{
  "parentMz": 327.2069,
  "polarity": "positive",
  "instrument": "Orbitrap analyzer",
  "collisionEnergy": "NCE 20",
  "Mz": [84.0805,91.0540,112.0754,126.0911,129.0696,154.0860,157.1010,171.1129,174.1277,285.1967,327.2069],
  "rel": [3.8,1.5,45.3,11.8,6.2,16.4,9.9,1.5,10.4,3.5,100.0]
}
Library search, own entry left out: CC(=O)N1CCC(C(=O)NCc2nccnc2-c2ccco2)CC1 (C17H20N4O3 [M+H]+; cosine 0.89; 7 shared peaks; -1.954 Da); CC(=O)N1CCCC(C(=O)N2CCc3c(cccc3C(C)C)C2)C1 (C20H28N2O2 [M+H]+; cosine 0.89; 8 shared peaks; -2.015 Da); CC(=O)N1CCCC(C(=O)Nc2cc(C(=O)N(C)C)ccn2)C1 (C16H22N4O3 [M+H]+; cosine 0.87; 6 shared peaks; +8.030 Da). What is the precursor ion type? [M+H]+. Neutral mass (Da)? 326.1994. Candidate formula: C20H26N2O2. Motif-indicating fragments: 84.0805 = tetrahydropyridinium (piperidine type). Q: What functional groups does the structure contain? amide; benzene ring; piperidine. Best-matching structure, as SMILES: CC(=O)N1CCC(C(=O)N2CC3(CC(c4ccccc4)C3)C2)CC1.
